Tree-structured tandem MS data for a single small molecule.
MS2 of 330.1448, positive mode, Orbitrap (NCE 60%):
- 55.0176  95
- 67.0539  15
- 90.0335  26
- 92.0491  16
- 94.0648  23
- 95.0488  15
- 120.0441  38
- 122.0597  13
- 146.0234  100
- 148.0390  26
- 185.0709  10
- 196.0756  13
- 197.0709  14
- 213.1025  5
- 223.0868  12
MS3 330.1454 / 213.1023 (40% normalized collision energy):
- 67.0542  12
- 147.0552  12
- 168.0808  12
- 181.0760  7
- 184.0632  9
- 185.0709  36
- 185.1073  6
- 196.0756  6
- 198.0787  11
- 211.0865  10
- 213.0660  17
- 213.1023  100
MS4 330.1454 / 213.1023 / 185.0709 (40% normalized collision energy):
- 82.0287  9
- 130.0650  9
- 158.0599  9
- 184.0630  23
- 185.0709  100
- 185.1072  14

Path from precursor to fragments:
C17H20N3O4+, minus C4H7NO3 gives C13H13N2O+, minus C2H4 gives C11H9N2O+
ADDUCT: [M+H]+
FORMULA: C17H19N3O4
SMILES: CON(C)C(=O)c1ccccc1NC(=O)c1noc2c1CCCC2
